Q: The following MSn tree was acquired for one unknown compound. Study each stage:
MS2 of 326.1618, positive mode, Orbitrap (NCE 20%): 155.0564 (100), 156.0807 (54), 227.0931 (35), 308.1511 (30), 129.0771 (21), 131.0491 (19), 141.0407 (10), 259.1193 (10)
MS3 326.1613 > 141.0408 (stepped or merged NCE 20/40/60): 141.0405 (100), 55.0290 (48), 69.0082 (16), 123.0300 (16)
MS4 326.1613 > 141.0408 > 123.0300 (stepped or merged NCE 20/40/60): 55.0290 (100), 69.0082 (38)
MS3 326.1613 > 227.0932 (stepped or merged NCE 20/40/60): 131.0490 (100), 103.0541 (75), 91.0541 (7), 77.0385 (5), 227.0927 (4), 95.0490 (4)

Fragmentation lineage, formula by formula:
C17H20N5O2+ -(C13H15N)-> C4H5N4O2+ -(H2O)-> C4H3N4O+
C17H20N5O2+ -(C5H9NO)-> C12H11N4O+
Adduct: [M+H]+
Formula: C17H19N5O2
Smiles: COCc1nc(NC(=O)CC(c2ccccc2)n2cccc2)n[nH]1
Name: N-(3-(methoxymethyl)-1H-1,2,4-triazol-5-yl)-3-phenyl-3-(1H-pyrrol-1-yl)propanamide
